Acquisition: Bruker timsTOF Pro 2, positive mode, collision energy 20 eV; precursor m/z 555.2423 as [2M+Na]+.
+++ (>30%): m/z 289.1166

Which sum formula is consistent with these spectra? C13H18N2O4
Label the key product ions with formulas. 289.1166 C13H18N2NaO4+
